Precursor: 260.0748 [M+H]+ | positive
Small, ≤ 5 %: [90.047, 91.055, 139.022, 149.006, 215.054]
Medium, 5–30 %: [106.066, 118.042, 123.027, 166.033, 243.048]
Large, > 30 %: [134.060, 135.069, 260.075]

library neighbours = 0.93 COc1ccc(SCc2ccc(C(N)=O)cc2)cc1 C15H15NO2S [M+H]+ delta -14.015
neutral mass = 259.0667
formula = C14H13NO2S
fragments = 135.069 C8H9NO+, 134.060 C8H8NO+, 118.042 C8H6O+
diagnostic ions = 91.055 = benzyl/tropylium
groups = amide, phenol, thioether, benzene ring
smiles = C(N)(=O)c1ccc(CSc2ccc(O)cc2)cc1
name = 4-{[(4-hydroxyphenyl)sulfanyl]methyl}benzamide
instrument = Bruker timsTOF Pro 2
collision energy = 20 eV
ccs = 164.4
